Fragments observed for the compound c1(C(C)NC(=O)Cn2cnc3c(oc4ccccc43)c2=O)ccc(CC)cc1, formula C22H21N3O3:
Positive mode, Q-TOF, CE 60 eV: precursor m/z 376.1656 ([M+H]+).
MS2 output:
77.0389 5 C6H5+
79.0544 7 C6H7+
89.0390 5 C7H5+
91.0547 12 C7H7+
103.0546 8 C8H7+
105.0701 77 C8H9+
116.0523 5
117.0702 3 C9H9+
131.0861 3 C10H11+
132.0449 8
133.1017 28 C10H13+
160.0400 6
169.0404 11 C10H5N2O+
170.0243 10 C10H4NO2+
187.0510 100 C10H7N2O2+
